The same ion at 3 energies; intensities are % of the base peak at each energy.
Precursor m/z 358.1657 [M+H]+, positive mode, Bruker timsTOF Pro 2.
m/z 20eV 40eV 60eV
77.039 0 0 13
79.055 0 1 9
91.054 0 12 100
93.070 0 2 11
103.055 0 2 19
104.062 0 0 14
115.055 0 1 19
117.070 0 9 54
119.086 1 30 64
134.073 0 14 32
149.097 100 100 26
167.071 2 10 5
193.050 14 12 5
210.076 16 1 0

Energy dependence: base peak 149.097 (C10H13O+) at low CE -> 91.054 (C7H7+) at high CE.
Provide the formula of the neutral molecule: C20H23NO5
Structure, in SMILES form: COc1ccc(C)cc1C(C)NC(=O)c1cc(OC)c2c(c1)OCCO2
